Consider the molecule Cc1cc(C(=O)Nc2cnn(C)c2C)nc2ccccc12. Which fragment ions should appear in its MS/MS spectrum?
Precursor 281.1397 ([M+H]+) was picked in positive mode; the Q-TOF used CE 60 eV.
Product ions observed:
S (above 30% of base peak): 115.055	116.050	140.050
M (5-30%): 142.066	144.081	89.039	138.066
W (below 5%): 95.061	96.068	91.054	128.050	83.061
Collision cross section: 171.9
